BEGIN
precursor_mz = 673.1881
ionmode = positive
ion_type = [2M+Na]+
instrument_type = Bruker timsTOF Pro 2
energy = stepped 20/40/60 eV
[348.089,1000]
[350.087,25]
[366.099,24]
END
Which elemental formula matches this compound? C15H19NO5S. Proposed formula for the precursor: C30H38N2NaO10S2+.
